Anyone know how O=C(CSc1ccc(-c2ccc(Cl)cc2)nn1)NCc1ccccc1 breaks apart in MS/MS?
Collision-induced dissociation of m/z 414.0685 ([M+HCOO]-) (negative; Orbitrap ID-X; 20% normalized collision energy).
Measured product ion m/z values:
| m/e | Intensity [%] |
| :-: | :-: |
| 44.9976 | 100 |
| 207.0031 | 2 |
| 235.0090 | 94 |
| 294.0788 | 3 |
| 368.0617 | 46 |
